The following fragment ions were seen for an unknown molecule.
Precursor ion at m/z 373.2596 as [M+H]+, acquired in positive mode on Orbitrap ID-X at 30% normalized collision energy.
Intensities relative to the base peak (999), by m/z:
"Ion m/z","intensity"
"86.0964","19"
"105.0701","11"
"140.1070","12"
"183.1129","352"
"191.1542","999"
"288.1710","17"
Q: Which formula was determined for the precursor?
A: C21H33N4O2+
Q: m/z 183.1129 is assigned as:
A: C9H15N2O2+
Q: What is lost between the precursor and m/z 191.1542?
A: C9H14N2O2
Q: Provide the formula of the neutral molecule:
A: C21H32N4O2
Q: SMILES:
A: O=C(CCNC(=O)N1CCN(CCc2ccccc2)CC1)N1CCCCC1
